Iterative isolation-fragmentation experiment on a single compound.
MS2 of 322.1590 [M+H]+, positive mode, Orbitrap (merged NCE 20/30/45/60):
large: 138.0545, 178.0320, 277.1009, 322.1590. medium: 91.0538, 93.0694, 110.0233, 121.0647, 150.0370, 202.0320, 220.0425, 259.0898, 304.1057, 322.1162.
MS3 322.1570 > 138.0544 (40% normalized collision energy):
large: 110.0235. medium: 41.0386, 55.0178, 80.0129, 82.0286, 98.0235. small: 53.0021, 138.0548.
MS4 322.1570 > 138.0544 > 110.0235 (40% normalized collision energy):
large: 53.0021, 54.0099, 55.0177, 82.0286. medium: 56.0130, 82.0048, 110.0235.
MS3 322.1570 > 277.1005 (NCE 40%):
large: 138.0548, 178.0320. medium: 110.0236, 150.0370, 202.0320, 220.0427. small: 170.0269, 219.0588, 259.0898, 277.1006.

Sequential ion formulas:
C16H24N3O2S+ -(C9H16N2S)-> C7H8NO2+ -(C2H4)-> C5H4NO2+
C16H24N3O2S+ -(C2H7N)-> C14H17N2O2S+
Q: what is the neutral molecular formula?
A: C16H23N3O2S
Q: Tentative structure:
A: Cc1ccc2c(c1)NC(=O)C(CC(=O)NCCCN(C)C)S2
